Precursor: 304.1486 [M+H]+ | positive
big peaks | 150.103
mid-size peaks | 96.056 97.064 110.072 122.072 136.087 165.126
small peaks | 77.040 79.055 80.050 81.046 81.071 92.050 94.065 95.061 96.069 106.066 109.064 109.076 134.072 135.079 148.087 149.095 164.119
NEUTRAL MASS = 303.1405
FORMULA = C16H21N3OS
FRAGMENTS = 164.119 C9H14N3+; 150.103 C8H12N3+; 136.087 C7H10N3+; 134.072 C7H8N3+; 122.072 C6H8N3+; 110.072 C5H8N3+; 96.056 C4H6N3+
SMILES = COc1ccccc1SCc1nnc2n1CC(C)(C)CC2
INSTRUMENT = Bruker timsTOF Pro 2
COLLISION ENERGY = 60 eV
CCS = 169.7
